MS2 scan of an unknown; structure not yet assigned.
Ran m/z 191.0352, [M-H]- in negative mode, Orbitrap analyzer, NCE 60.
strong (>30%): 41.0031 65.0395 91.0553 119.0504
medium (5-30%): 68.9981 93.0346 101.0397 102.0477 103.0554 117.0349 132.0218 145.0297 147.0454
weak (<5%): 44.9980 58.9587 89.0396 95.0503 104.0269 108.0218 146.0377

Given [M-H]-, one obtains M = 191.0352 + 1.0073 = 192.0425 Da.
Got 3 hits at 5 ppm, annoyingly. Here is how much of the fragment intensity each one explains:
C10H8O4 +1.1 ppm, 99%
C8H10F2OS +2.3 ppm, 77%
C7H9FO5 -4.8 ppm, 72%
m/z 68.9981 fits C10H8O4 (as C3HO2-) and rules out C8H10F2OS.
Fragment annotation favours C10H8O4, with a +1.1 ppm error and RDBE of 7.
Interpretation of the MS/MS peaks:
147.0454 C9H7O2-, loss of carbon dioxide (CO2)
145.0297 C9H5O2-, loss of formic acid (or H2O + CO) (CH2O2)
119.0504 C8H7O-, loss of C2O3
101.0397 C8H5-, loss of C2H2O4
93.0346 C6H5O-, loss of C4H2O3
91.0553 C7H7-, loss of C3O4
68.9981 C3HO2-, loss of C7H6O2
65.0395 C5H5-, loss of C5H2O4
41.0031 C2HO-, loss of C8H6O3
Q: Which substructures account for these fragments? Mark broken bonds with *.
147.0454 *C1=Cc2cccc(O)c2OC1
145.0297 *C1=Cc2cccc(O)c2OC1
93.0346 *c1cccc(O)c1*
68.9981 *C=C(*)C(=O)O
Conclusion: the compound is O=C(O)C1=Cc2cccc(O)c2OC1, formula C10H8O4.
